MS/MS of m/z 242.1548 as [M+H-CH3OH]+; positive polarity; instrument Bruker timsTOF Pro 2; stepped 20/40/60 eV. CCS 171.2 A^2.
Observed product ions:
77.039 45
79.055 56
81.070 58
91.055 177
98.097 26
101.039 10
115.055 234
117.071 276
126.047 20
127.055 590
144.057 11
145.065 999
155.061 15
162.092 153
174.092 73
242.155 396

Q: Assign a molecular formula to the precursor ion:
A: C16H20NO+
Q: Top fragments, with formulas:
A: 174.092 C11H12NO+; 162.092 C10H12NO+; 145.065 C10H9O+; 127.055 C10H7+; 117.071 C9H9+; 115.055 C9H7+; 91.055 C7H7+; 81.070 C6H9+
Q: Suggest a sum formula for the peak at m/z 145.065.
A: C10H9O+
Q: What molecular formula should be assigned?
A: C17H23NO2
Q: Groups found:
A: amide; methoxy; benzene ring
Q: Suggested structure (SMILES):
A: COC1(CCNC(=O)C2CC2c2ccccc2)CCC1
Q: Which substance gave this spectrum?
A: (1S,2S)-N-[2-(1-methoxycyclobutyl)ethyl]-2-phenylcyclopropane-1-carboxamide
